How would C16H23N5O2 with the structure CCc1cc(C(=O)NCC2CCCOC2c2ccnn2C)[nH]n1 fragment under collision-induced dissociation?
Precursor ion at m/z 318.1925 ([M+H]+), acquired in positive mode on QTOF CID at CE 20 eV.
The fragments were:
m/z=167.119; rel=1.00; label=C9H15N2O+
m/z=179.119; rel=0.37; label=C10H15N2O+
m/z=152.082; rel=0.13; label=C7H10N3O+
m/z=123.056; rel=0.11; label=C6H7N2O+
m/z=318.193; rel=0.09; label=C16H24N5O2+
Ion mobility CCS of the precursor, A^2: 177.7
